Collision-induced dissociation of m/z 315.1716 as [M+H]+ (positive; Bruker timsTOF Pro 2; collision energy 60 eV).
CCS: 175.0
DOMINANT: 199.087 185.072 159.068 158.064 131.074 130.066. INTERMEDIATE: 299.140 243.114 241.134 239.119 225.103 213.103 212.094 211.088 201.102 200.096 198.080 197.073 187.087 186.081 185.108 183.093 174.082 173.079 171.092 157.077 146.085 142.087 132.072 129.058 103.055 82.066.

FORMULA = C18H22N2O3
SMILES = c12ncc(C)c(N3CCC(CC(=O)O)CC3)c1cccc2OC
NAME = 2-[1-(8-methoxy-3-methylquinolin-4-yl)piperidin-4-yl]acetic acid
